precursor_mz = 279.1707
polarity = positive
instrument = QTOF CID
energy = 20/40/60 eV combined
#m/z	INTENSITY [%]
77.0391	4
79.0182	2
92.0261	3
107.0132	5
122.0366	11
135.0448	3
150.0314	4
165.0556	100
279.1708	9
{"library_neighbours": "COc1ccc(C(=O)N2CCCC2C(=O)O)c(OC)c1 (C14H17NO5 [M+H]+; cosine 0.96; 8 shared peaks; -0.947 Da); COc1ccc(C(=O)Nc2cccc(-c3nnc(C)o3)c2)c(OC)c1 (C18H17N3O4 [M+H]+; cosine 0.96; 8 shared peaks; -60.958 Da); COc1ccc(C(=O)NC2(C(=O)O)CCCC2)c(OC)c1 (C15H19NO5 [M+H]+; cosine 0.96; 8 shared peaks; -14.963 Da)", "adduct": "[M+H]+", "formula": "C15H22N2O3", "fragments": "165.0556 C9H9O3+; 150.0314 C8H6O3+; 122.0366 C7H6O2+; 77.0391 C6H5+", "rdbe": "6", "smiles": "COc1ccc(C(=O)NC2CCNCC2C)c(OC)c1", "name": "2,4-dimethoxy-N-(3-methylpiperidin-4-yl)benzamide"}
